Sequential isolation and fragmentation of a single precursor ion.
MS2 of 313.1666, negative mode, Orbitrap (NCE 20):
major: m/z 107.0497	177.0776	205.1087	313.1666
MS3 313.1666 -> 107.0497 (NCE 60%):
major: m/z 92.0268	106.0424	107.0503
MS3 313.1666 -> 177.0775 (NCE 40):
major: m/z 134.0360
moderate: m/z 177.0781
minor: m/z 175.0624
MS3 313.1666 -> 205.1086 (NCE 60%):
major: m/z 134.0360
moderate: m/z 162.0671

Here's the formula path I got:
C17H21N4O2- -(C10H14N4O)-> C7H7O-
C17H21N4O2- -(C9H12O)-> C8H9N4O-
C17H21N4O2- -(C7H8O)-> C10H13N4O-
ADDUCT	[M-H]-
FORMULA	C17H22N4O2
SMILES	Cc1cccc(OCCC(=O)Nc2cn[nH]c2C2CCNC2)c1
